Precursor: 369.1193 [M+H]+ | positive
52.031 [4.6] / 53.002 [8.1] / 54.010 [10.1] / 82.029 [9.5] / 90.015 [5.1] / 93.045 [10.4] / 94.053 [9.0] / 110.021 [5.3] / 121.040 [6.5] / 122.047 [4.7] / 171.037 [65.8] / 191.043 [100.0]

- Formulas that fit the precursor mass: C9H18F2N10S2 (-1.4 ppm), C13H19F3N4O3S (-2.6 ppm), C11H22F2O11 (-2.7 ppm), C13H16F4N4O4 (+3.4 ppm); 60 CHNOPSFCl formulas within 5 ppm
- Assigned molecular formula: C13H19F3N4O3S
- Interpreted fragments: 191.043 C7H6F3N2O+, 171.037 C7H5F2N2O+, 121.040 C6H5N2O+, 94.053 C5H6N2+, 93.045 C5H5N2+, 82.029 C4H4NO+, 54.010 C3H2O+, 53.002 C3HO+
- Translate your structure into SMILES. Cc1nn(CC(F)(F)F)cc1C(=O)N1CCCC(CS(N)(=O)=O)C1
- Instrument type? Orbitrap ID-X, MSn scans merged into one pseudo-MS2
- Energy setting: merged NCE 20/30/40/60
